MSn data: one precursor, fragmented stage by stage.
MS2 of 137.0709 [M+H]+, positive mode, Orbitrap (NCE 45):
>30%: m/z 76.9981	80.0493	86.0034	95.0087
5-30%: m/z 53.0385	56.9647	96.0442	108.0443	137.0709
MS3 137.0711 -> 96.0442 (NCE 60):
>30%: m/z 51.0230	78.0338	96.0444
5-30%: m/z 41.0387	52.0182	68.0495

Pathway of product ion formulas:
C7H9N2O+ -(C2H3N)-> C5H6NO+
Write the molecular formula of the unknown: C7H8N2O
Name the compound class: Pyridinecarboxylic acids and derivatives
Common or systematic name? N-Methylnicotinamide
What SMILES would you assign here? CNC(=O)c1cccnc1
